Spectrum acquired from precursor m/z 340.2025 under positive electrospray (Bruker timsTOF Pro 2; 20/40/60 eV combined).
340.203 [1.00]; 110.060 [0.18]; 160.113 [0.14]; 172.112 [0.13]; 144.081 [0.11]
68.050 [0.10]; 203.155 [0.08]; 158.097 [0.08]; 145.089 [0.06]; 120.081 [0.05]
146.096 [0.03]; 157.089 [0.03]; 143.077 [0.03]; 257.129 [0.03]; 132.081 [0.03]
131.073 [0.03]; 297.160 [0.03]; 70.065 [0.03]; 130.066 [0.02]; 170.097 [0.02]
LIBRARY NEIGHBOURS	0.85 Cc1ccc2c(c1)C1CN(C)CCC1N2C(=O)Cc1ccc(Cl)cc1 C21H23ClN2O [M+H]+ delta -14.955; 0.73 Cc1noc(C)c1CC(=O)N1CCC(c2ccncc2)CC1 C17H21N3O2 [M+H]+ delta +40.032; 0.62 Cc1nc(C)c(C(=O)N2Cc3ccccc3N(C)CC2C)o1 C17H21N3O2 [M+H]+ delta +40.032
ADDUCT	[M+H]+
FORMULA	C20H25N3O2
PRECURSOR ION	C20H26N3O2+
RDBE	10
SMILES	Cc1ccc2c(c1)C1CN(C)CCC1N2C(=O)Cc1c(C)noc1C
